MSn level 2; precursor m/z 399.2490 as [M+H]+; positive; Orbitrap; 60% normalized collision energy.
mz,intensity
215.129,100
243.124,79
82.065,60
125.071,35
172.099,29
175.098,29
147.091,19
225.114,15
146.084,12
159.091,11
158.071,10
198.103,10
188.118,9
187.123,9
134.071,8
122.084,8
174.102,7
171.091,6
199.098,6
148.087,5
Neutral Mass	398.2430
Formula	C21H30N6O2
Fragments	243.124 C13H15N4O+; 215.129 C12H15N4+; 175.098 C9H11N4+; 125.071 C6H9N2O+; 82.065 C5H8N+
Smiles	n1c(C(C)C)c(C(=O)N(C)CC2CCN(C(C)=O)C2)cn1-c1nc(C)cc(C)n1
